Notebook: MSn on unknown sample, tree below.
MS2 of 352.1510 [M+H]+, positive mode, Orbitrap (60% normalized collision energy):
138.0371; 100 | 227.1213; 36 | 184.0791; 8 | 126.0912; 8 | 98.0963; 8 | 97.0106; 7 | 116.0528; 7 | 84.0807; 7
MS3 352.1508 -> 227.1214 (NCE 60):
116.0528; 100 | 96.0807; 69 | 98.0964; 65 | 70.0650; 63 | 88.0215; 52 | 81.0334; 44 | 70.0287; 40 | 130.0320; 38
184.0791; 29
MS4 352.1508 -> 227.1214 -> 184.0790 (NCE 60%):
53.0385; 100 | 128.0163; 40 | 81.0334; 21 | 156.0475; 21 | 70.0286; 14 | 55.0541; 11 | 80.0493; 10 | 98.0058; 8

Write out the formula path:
C17H26N3OS2+ -(C6H7NS)-> C11H19N2OS+ -(C2H5N)-> C9H14NOS+
Question: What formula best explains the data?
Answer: C17H25N3OS2
Question: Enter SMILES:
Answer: O=C(C1CCCN(Cc2nc3c(s2)CCC3)C1)N1CCSCC1
